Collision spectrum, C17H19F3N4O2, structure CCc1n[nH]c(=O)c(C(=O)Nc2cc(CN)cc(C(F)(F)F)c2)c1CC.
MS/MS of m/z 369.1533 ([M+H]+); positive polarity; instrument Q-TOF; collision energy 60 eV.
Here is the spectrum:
s (> 30 %): 109.0761 [C6H9N2+], 127.0360, 174.0529 [C8H7F3N+]
m (5–30 %): 77.0385 [C6H5+], 93.0447 [C5H5N2+], 149.0711 [C8H9N2O+], 179.0820 [C9H11N2O2+], 288.0941 [C15H12F2N3O+]
